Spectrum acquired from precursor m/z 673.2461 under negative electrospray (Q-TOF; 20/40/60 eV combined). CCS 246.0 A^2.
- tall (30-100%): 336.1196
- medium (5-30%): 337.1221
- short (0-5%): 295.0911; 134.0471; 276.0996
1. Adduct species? [2M-H]-
2. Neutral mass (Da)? 337.1263
3. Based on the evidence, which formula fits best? C14H14F3N7
4. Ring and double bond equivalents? 10
5. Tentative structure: FC(F)(F)c1cnc(C2CCCN(c3cncc4nncn34)C2)[nH]1
